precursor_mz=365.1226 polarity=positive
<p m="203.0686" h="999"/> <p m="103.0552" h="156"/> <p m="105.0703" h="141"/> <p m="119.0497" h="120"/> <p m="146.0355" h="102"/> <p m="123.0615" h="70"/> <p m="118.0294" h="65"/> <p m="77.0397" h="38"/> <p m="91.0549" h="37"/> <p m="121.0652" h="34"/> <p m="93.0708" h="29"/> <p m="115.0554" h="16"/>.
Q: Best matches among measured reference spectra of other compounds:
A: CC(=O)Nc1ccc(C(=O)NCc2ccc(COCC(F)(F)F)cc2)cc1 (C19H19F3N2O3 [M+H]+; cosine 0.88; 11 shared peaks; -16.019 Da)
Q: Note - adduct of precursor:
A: [M+H]+
Q: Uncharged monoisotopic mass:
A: 364.1147
Q: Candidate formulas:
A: C12H21FN6O2S2 (+0.5 ppm), C17H15F3N4O2 (+1.7 ppm), C18H24Cl2F2O (-5.2 ppm), C16H25FO4S2 (-6.9 ppm), C15H17FN6O2S (+9.8 ppm); 116 CHNOPSFCl formulas within 10 ppm
Q: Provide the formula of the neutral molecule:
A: C17H15F3N4O2
Q: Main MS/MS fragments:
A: 203.0686 C10H10F3O+, 146.0355 C7H4N3O+, 105.0703 C8H9+
Q: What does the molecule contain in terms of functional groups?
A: amide, benzene ring, trifluoromethyl
Q: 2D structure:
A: O=C(NCc1ccc(COCC(F)(F)F)cc1)c1ccc2[nH]nnc2c1
Q: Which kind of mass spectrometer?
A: Bruker timsTOF Pro 2
Q: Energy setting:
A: 40 eV
Q: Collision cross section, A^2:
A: 255.8
